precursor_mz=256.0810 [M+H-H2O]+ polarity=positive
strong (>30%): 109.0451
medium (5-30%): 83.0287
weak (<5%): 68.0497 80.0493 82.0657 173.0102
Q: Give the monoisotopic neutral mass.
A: 273.0835
Q: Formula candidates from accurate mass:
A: C9H17F2NO4S (-1.3 ppm), C10H10F3N5O (+2.0 ppm), C12H16FNO3S (+2.9 ppm); 25 CHNOPSFCl formulas within 10 ppm
Q: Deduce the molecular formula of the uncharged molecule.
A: C12H16FNO3S
Q: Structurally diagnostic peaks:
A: 109.0451 = fluorobenzyl
Q: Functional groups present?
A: alcohol, sulfonamide, benzene ring, piperidine, aryl fluoride
Q: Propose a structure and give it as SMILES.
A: Cc1cc(F)ccc1S(=O)(=O)N1CCC(O)CC1
Q: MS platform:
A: Bruker timsTOF Pro 2
Q: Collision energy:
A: 40 eV
Q: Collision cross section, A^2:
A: 148.4
